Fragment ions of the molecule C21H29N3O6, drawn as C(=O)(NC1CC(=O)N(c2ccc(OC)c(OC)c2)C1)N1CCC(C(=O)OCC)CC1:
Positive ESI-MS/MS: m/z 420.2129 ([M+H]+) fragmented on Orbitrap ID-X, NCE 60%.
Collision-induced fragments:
m/e | 220.0967 | 189.0782 | 192.1017 | 84.0806 | 160.0755 | 161.0832 | 128.0703 | 152.0704
norm. int. | 100.0 | 37.0 | 34.7 | 21.4 | 20.0 | 19.3 | 16.2 | 15.2
annotation | C12H14NO3+ | C11H11NO2+ | C11H14NO2+ | C5H10N+ | C10H10NO+ | C10H11NO+ | C6H10NO2+ | C8H10NO2+
